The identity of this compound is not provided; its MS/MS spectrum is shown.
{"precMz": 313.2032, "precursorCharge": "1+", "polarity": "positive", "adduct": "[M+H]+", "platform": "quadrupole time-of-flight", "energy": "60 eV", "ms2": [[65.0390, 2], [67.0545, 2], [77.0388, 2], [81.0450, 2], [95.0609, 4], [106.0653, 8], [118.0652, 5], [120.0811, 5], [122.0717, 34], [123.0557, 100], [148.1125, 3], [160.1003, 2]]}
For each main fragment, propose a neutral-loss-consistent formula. 123.0557 C6H7N2O+, 122.0717 C6H8N3+, 120.0811 C8H10N+, 118.0652 C8H8N+, 106.0653 C7H8N+
m/z 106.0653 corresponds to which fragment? C7H8N+
Which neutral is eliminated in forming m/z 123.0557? C12H18N2
Q: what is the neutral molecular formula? C18H24N4O
Candidate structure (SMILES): c1ccc(N2CCN(C(=O)c3n[nH]c(C)c3C)C(CC)C2)cc1
